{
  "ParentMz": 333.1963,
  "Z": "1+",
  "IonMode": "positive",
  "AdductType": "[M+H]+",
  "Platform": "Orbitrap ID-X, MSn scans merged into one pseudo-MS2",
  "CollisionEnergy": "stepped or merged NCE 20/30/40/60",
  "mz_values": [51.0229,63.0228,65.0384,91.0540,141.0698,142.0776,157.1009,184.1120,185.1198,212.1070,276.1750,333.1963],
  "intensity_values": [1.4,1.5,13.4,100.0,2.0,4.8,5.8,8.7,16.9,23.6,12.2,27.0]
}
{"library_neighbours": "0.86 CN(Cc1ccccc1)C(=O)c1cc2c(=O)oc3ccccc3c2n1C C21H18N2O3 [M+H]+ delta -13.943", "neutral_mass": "332.1889", "formula": "C22H24N2O", "groups": "amide; benzene ring", "smiles": "Cc1ccc(-c2cc(C(=O)N(C)Cc3ccccc3)c(C)[nH]2)cc1C", "name": "N-benzyl-5-(3,4-dimethylphenyl)-N,2-dimethyl-1H-pyrrole-3-carboxamide"}
